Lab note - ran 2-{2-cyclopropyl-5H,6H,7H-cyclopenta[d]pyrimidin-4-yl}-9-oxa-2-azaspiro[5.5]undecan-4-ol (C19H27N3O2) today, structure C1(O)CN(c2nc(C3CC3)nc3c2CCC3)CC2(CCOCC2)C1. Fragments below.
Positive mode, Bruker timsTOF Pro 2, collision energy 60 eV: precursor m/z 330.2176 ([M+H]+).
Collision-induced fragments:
79.054|0.14
91.054|0.14
107.062|0.11
109.076|0.15
110.060|1.00
121.076|0.14
159.092|0.32
174.103|0.16
176.118|0.37
188.119|0.62
200.119|0.17
201.103|0.15
214.134|0.23
218.130|0.15
330.217|0.38
